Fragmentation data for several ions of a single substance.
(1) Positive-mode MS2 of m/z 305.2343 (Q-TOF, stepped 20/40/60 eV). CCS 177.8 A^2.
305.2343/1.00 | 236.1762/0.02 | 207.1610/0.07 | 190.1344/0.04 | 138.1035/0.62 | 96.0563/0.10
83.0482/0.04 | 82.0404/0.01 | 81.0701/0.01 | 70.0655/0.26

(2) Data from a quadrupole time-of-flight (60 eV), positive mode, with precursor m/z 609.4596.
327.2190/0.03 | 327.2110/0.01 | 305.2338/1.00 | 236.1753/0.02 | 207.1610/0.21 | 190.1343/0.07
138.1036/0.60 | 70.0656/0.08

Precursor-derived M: 304.2270 from 305.2343 as [M+H]+, 304.2262 from 609.4596 as [2M+H]+.
FORMULA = C17H28N4O
FRAGMENTS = from the [M+H]+ precursor, 207.1610 C11H19N4+, 138.1035 C7H12N3+, 96.0563 C4H6N3+, 83.0482 C5H7O+, 70.0655 C4H8N+
SMILES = CC(C)CCC(=O)N1CCCC1c1nnc2n1CCCCC2
